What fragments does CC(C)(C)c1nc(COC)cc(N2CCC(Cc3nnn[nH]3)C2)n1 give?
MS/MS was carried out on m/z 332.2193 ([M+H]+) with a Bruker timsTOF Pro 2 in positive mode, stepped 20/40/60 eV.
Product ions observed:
332.2197;0.31
304.2144;1.00
289.2006;0.19
288.1839;0.08
274.1703;0.04
262.1919;0.07
248.1756;0.07
217.1573;0.05
216.1470;0.05
208.1450;0.10
196.1448;0.04
189.1238;0.05
162.1028;0.05
147.0901;0.06
109.0766;0.09
